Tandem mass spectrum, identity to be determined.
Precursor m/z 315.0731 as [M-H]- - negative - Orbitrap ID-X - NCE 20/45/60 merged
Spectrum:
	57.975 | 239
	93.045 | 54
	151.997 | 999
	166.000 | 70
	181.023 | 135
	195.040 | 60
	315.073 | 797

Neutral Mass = 316.0794
Precursor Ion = C15H12FN4OS-
Fragments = 181.023 C8H6FN2S-; 166.000 C7H3FN2S-; 151.997 C7H3FNS-
Formula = C15H13FN4OS
Rdbe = 11
Groups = amide, benzene ring, pyridine, thiazole, aryl fluoride
Smiles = CN(CC(=O)Nc1cccnc1)c1nc2c(F)cccc2s1
